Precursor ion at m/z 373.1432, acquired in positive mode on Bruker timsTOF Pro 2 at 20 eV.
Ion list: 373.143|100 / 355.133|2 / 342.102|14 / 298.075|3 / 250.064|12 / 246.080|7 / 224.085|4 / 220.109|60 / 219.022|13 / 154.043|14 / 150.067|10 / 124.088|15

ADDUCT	[M+H]+
FRAGMENTS	342.102 C18H17ClN3O2+, 220.109 C11H14N3O2+, 219.022 C12H8ClO2+, 154.043 C8H9ClN+, 124.088 C6H10N3+
NEUTRAL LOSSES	CH5N (methylamine) to 342.102
FORMULA	C19H21ClN4O2
RDBE	11
SMILES	CN1C(=O)CCC(C(=O)Nc2cc3n(n2)CCC3)C1c1cccc(Cl)c1
